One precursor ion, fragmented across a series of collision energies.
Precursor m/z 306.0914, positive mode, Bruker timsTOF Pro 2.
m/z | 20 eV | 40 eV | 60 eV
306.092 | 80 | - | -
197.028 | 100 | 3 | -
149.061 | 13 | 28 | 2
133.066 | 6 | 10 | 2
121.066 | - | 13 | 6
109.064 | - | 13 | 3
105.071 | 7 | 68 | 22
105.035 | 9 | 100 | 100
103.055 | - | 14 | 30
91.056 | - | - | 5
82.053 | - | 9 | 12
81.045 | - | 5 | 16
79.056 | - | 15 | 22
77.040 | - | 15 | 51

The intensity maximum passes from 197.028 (C9H9O3S+) at low energy to 105.035 (C7H5O+) at high energy.
adduct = [M+H]+
formula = C14H15N3O3S
smiles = Cc1cnc(NS(=O)(=O)c2cccc3c2OCCC3)cn1
